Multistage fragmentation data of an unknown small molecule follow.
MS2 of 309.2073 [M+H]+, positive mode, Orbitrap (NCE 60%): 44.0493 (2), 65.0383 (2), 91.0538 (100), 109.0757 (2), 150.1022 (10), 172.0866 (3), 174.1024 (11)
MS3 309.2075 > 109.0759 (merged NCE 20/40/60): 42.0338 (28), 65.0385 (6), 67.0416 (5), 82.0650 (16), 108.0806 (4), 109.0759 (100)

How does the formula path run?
C19H25N4+ -(C13H16N2)-> C6H9N2+
formula: C19H24N4
smiles: Cc1cc(C)nc(N2CC3CN(Cc4ccccc4)CC3C2)n1
